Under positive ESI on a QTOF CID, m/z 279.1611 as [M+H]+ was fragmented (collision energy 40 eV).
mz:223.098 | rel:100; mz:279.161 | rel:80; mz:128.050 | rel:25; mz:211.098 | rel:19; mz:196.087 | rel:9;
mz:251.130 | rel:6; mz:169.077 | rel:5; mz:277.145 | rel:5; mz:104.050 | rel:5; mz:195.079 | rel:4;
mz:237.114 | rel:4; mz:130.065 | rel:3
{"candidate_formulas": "C17H18N4 (+2.4 ppm), C9H19F5N4 (+3.0 ppm), C16H22O4 (+7.2 ppm), C12H24FN2O2P (-7.6 ppm); 15 CHNOPSFCl formulas within 10 ppm", "formula": "C17H18N4", "fragments": "223.098 C13H11N4+, 211.098 C12H11N4+, 196.087 C12H10N3+", "smiles": "CC1CCN(c2cc(-c3ccccc3)nc3ccnn23)C1"}
